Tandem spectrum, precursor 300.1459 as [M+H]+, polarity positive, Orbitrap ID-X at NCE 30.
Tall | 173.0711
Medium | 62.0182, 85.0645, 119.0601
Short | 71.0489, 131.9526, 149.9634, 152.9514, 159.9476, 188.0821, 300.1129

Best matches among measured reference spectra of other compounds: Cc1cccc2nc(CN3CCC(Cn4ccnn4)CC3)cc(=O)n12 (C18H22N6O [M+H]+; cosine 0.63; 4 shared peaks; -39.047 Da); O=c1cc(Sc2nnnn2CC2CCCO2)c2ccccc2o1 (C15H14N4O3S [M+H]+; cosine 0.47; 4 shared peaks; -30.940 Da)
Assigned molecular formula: C15H17N5O2
Interpreted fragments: 173.0711 C10H9N2O+, 119.0601 C7H7N2+
Does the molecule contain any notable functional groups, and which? alcohol; benzene ring; pyrimidine
Structure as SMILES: C(Cc1nc2ccccc2c(=O)[nH]1)n1cc(CC(C)O)nn1
